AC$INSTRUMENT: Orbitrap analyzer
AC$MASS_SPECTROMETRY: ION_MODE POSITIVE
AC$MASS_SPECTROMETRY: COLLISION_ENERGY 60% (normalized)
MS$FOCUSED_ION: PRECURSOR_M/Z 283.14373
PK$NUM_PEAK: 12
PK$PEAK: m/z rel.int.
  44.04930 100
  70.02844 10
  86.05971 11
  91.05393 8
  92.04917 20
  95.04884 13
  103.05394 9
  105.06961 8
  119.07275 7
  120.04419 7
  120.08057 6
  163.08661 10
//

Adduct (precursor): [M+H]+. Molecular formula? C17H18N2O2. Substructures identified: urea; benzene ring; morpholine. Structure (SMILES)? O=C(Nc1ccccc1)N1CCOCC1c1ccccc1.
